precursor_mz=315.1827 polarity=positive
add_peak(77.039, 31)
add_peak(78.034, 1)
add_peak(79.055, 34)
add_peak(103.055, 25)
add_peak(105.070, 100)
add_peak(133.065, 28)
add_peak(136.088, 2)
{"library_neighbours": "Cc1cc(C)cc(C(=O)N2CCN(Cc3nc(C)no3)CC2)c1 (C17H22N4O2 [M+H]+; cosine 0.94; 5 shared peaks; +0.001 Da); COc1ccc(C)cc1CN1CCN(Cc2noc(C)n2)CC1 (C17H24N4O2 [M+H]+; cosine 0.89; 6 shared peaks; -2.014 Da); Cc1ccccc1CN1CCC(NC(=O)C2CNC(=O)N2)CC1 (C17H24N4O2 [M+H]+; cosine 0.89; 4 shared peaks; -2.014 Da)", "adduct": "[M+H]+", "neutral_mass": "314.1743", "candidate_formulas": "C10H22N10S (+1.5 ppm), C16H27ClN2O2 (-2.2 ppm), C17H22N4O2 (+3.7 ppm); 26 CHNOPSFCl formulas within 10 ppm", "formula": "C17H22N4O2", "name": "2,4-dimethyl-N-{[(2S,3S)-2-(5-methyl-4H-1,2,4-triazol-3-yl)oxolan-3-yl]methyl}benzamide", "smiles": "Cc1ccc(C(=O)NCC2CCOC2c2nnc(C)[nH]2)c(C)c1", "instrument": "Bruker timsTOF Pro 2", "collision_energy": "60 eV", "ccs": "177.6"}
